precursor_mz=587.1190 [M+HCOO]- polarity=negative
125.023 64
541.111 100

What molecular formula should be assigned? C30H22O10
So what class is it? Phenylpropanoids and polyketides > Flavonoids > Biflavonoids and polyflavonoids
Where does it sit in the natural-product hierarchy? Shikimates and Phenylpropanoids > Flavonoids
SMILES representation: O=C1c2c(O)cc(O)cc2OC(c2ccc(O)cc2)C1C1C(=O)c2c(O)cc(O)cc2OC1c1ccc(O)cc1
Which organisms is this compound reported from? Stellera chamaejasme, Wikstroemia sikokiana, Diphysa robinioides, among others
Instrument: Orbitrap ID-X
Collision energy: NCE 20%
